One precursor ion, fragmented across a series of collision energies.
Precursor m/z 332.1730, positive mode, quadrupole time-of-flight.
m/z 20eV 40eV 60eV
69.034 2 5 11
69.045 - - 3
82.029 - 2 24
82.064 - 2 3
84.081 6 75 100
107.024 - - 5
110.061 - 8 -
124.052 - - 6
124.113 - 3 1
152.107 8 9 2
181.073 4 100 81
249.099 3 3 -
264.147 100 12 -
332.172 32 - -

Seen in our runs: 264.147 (C12H18N5O2+) tops the low-energy scan, 84.081 (C5H10N+) tops the high-energy scan.
What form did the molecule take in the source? [M+H]+
Major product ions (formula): 264.147 C12H18N5O2+, 181.073 C7H9N4O2+, 84.081 C5H10N+, 82.029 C4H4NO+, 69.034 C4H5O+
What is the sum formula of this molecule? C16H21N5O3
Structure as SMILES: O=c1n(C)c(NC2CCN(C(=O)C3CC3)CC2)c(C#N)c(=O)n1C
